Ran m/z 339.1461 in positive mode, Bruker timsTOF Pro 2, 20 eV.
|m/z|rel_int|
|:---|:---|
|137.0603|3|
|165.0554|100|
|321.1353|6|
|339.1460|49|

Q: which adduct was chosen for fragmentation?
[M+H]+
Determine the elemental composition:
C18H18N4O3
Inferred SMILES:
COc1cc(OC)cc(C(=O)Nc2ccccc2-c2nncn2C)c1
